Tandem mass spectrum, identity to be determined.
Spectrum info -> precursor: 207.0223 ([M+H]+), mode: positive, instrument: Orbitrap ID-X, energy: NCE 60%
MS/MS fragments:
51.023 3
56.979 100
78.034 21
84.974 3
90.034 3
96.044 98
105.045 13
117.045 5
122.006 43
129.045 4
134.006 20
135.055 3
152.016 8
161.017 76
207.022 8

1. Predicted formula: C9H6N2O2S
2. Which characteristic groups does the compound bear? carboxylic acid; pyridine; thiazole
3. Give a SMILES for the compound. O=C(O)c1csc(-c2ccccn2)n1
